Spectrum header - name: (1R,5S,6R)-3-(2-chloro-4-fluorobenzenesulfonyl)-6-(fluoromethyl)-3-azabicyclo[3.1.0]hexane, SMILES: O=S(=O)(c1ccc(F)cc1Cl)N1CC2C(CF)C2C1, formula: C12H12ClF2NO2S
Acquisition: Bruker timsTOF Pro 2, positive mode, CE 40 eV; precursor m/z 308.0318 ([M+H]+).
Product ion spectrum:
[77.0389, 2.7] <C6H5+>
[79.0547, 2.5] <C6H7+>
[94.0653, 4.4] <C6H8N+>
[108.9838, 7.2] <C6H2Cl+>
[111.0239, 2.1]
[116.9904, 7.9]
[128.9904, 100.0] <C6H3ClF+>
[144.9853, 60.7]
[156.9966, 34.8]
[192.9525, 54.5] <C6H3ClFO2S+>
CCS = 157.4
